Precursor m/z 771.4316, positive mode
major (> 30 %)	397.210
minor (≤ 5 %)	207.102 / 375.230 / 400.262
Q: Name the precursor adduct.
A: [2M+Na]+
Q: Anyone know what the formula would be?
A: C21H30N2O4
Q: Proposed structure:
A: c1c(C(=O)N2CCCN(C(=O)C3CC3)CC2)ccc(OCC(C)C)c1OC
Q: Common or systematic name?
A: 1-cyclopropanecarbonyl-4-[3-methoxy-4-(2-methylpropoxy)benzoyl]-1,4-diazepane
Q: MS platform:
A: Bruker timsTOF Pro 2
Q: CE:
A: 40 eV
Q: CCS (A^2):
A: 280.4
